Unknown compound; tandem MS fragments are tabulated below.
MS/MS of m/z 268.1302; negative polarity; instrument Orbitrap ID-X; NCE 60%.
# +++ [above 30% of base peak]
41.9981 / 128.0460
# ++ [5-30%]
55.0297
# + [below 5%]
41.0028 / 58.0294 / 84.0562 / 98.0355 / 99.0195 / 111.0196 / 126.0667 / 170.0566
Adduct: [M-H]-
Neutral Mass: 269.1376
Precursor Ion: C12H18N3O4-
Fragments: 128.0460 C4H6N3O2-, 111.0196 C4H3N2O2-, 99.0195 C3H3N2O2-, 55.0297 C2H3N2-, 41.9981 CNO-
Diagnostic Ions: 41.9981 = cyanate
Formula: C12H19N3O4
Rdbe: 5
Groups: amide, alcohol
Smiles: O=C(CC1(O)CCCCC1)NCCc1nc(=O)o[nH]1
Name: 2-(1-hydroxycyclohexyl)-N-[2-(5-oxo-2,5-dihydro-1,2,4-oxadiazol-3-yl)ethyl]acetamide
